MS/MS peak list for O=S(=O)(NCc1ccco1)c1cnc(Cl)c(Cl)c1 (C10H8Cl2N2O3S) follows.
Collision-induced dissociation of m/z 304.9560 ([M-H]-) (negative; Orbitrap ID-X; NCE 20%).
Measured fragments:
faint:
240.994,157.992 [C5H4NO3S-]
moderate:
209.919 [C5H2Cl2NO2S-],64.970 [HO2S-],145.957 [C5H2Cl2N-]
intense:
304.956 [C10H7Cl2N2O3S-]
